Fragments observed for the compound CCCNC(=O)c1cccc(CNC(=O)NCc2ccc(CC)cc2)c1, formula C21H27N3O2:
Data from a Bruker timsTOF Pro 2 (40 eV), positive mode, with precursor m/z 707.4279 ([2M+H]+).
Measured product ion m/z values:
    119.0863;100
    136.1129;3
    219.1132;11
    234.1235;3
    236.1405;34
    295.1455;4
    311.2126;4
    354.2191;14
CCS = 265.2
